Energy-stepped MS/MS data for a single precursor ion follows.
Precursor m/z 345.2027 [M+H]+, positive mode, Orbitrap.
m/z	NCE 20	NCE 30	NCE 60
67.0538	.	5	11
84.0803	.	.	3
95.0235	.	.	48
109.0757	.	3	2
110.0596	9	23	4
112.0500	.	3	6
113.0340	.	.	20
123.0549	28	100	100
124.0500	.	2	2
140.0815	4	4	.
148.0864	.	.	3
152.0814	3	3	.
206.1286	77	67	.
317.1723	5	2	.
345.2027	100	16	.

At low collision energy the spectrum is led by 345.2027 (C17H25N6O2+); at high energy, 123.0549 (C6H7N2O+) takes over.
Question: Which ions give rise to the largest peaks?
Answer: 206.1286 C11H16N3O+; 123.0549 C6H7N2O+; 110.0596 C6H8NO+; 95.0235 C4H3N2O+; 67.0538 C5H7+
Question: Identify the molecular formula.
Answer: C17H24N6O2
Question: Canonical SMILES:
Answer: CCOc1nccnc1NC1CCN(C(=O)c2ccnn2CC)CC1
Question: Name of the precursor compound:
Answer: 3-ETHOXY-N-[1-(1-ETHYL-1H-PYRAZOLE-5-CARBONYL)PIPERIDIN-4-YL]PYRAZIN-2-AMINE
